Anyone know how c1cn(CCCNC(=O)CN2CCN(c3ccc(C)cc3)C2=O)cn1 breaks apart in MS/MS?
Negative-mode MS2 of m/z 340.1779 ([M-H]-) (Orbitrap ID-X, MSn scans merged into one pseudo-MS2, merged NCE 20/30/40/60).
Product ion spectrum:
add_peak(207.0884, 1.00) [C9H11N4O2-] add_peak(206.0806, 0.95) [C9H10N4O2-] add_peak(340.1769, 0.64) [C18H22N5O2-] add_peak(67.0299, 0.59) [C3H3N2-] add_peak(41.9983, 0.59) [CNO-] add_peak(82.0297, 0.45) [C4H4NO-] add_peak(233.1037, 0.29) [C11H13N4O2-] add_peak(97.0043, 0.14) [C3HN2O2-] add_peak(207.1248, 0.08) [C10H15N4O-] add_peak(139.0513, 0.07) [C6H7N2O2-] add_peak(99.0200, 0.06) [C3H3N2O2-]
